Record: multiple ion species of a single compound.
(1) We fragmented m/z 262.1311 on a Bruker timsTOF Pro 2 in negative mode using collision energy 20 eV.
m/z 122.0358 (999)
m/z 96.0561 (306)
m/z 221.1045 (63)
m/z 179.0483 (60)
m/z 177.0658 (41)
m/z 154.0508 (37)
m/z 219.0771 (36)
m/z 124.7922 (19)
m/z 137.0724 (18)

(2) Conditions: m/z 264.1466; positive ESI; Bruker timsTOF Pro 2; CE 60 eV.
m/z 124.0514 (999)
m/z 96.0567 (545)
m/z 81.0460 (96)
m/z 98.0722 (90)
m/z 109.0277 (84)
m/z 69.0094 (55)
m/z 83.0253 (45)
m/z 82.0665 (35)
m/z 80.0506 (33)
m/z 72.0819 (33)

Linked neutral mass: 263.1384 from 262.1311 as [M-H]-; 263.1393 from 264.1466 as [M+H]+
- Deduce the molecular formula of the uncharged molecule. C12H17N5O2
- Assign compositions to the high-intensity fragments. from the [M+H]+ precursor, 124.0514 C5H6N3O+, 98.0722 C4H8N3+, 96.0567 C4H6N3+, 82.0665 C5H8N+, 81.0460 C4H5N2+
- Molecular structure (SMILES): c1(NC(=O)Nc2c(C)noc2C(C)C)cc(C)n[nH]1
